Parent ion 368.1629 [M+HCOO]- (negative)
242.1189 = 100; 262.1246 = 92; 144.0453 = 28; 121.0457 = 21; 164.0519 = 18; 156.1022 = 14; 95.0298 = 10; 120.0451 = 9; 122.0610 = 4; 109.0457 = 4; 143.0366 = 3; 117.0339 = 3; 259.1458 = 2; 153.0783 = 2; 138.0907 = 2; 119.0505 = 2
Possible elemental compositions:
C16H22FN3O3 (+0.5 ppm), C14H24F3N3S (+1.2 ppm), C11H26ClN7S (-3.7 ppm); 27 CHNOPSFCl formulas within 10 ppm
Top-ranked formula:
C16H22FN3O3
Precursor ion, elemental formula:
C17H23FN3O5-
What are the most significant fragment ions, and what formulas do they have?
262.1246 C15H17FNO2-; 242.1189 C15H16NO2-; 164.0519 C9H7FNO-; 144.0453 C9H6NO-; 121.0457 C8H6F-
Please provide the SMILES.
C1COC(C(C)NC(=O)CC(NC(N)=O)c2ccccc2F)C1
Instrument:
Bruker timsTOF Pro 2
CE:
40 eV
Collision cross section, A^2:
185.4
